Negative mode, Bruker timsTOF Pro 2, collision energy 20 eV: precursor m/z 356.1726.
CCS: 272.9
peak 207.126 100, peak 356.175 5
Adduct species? [M-H]-
Formulas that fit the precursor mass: C14H28FNO8 (-0.1 ppm), C18H23N5O3 (-0.6 ppm), C16H22F3N5O (+6.2 ppm), C10H24FN7O6 (+7.5 ppm), C13H29ClFN5OS (+9.3 ppm); 45 CHNOPSFCl formulas within 10 ppm
Provide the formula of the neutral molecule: C18H23N5O3
For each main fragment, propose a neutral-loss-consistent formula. 207.126 C10H15N4O-
What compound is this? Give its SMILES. COc1cc(CC(=O)N2CCC(c3cc(O)nc(N(C)C)n3)C2)ccn1
